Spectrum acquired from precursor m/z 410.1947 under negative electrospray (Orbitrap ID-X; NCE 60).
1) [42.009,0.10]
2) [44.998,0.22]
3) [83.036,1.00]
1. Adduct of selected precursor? [M+HCOO]-
2. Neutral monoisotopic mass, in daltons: 365.1964
3. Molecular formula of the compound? C19H23N7O
4. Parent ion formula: C20H24N7O3-
5. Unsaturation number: 12
6. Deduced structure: Cc1nnnn1C(Cc1ccccc1)C(=O)NCc1cccc(N(C)C)n1
